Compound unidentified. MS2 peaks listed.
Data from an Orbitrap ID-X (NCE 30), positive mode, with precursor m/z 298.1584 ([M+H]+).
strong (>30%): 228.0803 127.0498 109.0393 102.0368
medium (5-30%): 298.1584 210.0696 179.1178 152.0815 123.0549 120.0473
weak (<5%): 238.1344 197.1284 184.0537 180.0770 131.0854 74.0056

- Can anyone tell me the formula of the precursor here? C14H24N3O2S+
- Which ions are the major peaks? 228.0803 C9H14N3O2S+; 210.0696 C9H12N3OS+; 179.1178 C10H15N2O+; 109.0393 C5H5N2O+; 102.0368 C4H8NS+
- Loss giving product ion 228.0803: C5H10
- What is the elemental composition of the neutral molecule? C14H23N3O2S
- Key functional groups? amide; pyrazole
- Any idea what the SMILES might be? CCC(CC)n1nc(C)cc1C(=O)N1CC[S+]([O-])CC1
